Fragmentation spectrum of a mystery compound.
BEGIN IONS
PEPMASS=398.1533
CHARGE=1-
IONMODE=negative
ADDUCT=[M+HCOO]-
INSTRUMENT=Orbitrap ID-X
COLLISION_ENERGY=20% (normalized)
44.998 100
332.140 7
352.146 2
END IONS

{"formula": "C17H21F2N3O3", "smiles": "O=C(NC1CC1)C1CCCN(C(=O)c2cccc(OCC(F)F)n2)C1"}
